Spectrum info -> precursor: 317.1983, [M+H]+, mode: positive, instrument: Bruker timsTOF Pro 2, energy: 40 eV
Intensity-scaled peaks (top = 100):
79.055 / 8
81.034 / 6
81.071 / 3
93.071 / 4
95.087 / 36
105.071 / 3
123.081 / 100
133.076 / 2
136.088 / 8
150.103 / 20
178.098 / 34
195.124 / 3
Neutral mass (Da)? 316.1899
What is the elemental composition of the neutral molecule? C17H24N4O2
In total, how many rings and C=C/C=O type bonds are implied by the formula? 8
Enter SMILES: C1CCCCC1=CC(=O)NC1CCC(=O)NC1c1ccnn1C
